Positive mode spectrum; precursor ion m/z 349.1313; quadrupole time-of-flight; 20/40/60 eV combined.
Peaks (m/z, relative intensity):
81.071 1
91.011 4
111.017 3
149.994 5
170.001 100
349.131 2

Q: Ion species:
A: [M+H]+
Q: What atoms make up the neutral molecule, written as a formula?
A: C14H19F3N4OS
Q: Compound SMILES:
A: O=C(Nc1nnc(C(F)(F)F)s1)NC1CCC2CCCCC2C1
